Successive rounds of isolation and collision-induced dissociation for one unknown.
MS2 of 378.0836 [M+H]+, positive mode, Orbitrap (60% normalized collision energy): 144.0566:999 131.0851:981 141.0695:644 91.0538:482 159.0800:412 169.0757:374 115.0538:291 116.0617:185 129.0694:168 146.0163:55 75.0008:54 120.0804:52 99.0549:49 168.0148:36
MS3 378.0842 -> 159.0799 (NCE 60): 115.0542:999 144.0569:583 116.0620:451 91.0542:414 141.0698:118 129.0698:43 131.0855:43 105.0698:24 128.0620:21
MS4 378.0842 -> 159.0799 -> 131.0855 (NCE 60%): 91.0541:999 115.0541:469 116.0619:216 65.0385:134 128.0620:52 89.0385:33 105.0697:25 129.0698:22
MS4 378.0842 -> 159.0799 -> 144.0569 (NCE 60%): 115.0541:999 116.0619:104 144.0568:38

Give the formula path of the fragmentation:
C18H18ClFN3OS+ -(C7H7ClFN3S)-> C11H11O+ -(CO)-> C10H11+
C18H18ClFN3OS+ -(C7H7ClFN3S)-> C11H11O+ -(CH3)-> C10H8O+
formula	C18H17ClFN3OS
class	Benzenoids > Benzene and substituted derivatives > Halobenzenes
smiles	Cc1ccc(C2CC2C(=O)NNC(=S)Nc2ccc(F)c(Cl)c2)cc1
